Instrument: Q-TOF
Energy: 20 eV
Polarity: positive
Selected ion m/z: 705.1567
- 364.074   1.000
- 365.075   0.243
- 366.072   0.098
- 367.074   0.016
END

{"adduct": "[2M+Na]+", "formula": "C17H15N3O3S"}
